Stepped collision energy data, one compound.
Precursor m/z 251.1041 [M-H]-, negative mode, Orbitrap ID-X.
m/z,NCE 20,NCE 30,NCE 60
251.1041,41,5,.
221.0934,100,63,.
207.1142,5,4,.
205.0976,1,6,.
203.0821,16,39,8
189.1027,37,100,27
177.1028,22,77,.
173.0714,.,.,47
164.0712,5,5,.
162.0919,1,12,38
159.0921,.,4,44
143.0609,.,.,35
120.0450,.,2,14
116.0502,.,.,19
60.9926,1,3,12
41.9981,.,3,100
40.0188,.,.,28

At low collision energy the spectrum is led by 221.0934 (C11H13N2O3-); at high energy, 41.9981 (CNO-) takes over.
{"formula": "C12H16N2O4", "smiles": "CN(C)c1cccc(C(=O)NC(CO)C(=O)O)c1"}
